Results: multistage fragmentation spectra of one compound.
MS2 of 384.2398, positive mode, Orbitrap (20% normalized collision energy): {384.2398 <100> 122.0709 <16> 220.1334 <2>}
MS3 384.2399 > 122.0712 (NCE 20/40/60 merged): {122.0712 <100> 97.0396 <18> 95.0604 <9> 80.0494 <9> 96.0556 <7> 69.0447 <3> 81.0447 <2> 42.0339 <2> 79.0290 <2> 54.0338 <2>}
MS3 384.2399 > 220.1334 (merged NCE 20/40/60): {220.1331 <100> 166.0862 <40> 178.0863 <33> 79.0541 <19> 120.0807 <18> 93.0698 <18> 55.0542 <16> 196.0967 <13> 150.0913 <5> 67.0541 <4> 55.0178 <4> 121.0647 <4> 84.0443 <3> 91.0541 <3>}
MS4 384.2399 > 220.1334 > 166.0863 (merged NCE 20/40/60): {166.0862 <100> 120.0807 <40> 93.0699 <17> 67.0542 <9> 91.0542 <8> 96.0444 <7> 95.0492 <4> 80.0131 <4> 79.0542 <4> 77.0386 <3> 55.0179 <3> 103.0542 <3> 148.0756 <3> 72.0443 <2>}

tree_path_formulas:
C21H30N5O2+ -(C15H22N2O2)-> C6H8N3+
C21H30N5O2+ -(C8H12N4)-> C13H18NO2+ -(C4H6)-> C9H12NO2+
Q: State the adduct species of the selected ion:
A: [M+H]+
Q: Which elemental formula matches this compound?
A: C21H29N5O2
Q: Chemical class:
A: Organoheterocyclic compounds > Diazinanes > Piperazines
Q: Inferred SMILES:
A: O=C1C2C3CCC(C3)C2C(=O)N1CCCCN1CCN(c2ncccn2)CC1
Q: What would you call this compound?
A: Tandospirone
